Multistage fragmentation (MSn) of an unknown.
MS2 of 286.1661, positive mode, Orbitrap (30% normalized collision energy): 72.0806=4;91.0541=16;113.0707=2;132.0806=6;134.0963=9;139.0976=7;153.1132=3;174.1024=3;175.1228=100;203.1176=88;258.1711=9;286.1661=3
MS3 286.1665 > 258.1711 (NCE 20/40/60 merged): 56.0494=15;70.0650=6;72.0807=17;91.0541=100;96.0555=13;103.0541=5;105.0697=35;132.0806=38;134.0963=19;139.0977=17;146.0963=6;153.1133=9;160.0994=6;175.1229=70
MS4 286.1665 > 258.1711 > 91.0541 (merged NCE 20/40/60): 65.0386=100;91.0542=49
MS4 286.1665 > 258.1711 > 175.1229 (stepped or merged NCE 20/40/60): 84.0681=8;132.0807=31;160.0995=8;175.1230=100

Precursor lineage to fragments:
C15H20N5O+ -(CO)-> C14H20N5+ -(C7H13N5)-> C7H7+
C15H20N5O+ -(CO)-> C14H20N5+ -(C3H5N3)-> C11H15N2+
Adduct: [M+H]+
Formula: C15H19N5O
Smiles: Cn1ncnc1CN1CCN(Cc2ccccc2)C(=O)C1
